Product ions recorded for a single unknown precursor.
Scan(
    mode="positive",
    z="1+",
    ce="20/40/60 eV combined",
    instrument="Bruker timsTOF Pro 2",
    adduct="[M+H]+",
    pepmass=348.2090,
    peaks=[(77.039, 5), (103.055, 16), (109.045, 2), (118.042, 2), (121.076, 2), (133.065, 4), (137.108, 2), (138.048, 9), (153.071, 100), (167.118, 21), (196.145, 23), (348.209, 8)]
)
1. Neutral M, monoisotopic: 347.2009
2. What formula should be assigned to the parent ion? C19H27FN3O2+
3. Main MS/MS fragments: 196.145 C10H18N3O+, 167.118 C9H15N2O+, 153.071 C9H10FO+
4. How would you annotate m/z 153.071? C9H10FO+
5. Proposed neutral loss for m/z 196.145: C9H9FO
6. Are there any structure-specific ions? 109.045 = fluorobenzyl
7. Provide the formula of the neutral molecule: C19H26FN3O2
8. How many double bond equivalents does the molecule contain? 8
9. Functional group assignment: methoxy, secondary amine, benzene ring, imidazole, aryl fluoride
10. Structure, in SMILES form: CCn1ccnc1C1OCCC1CNC(C)c1ccc(OC)cc1F
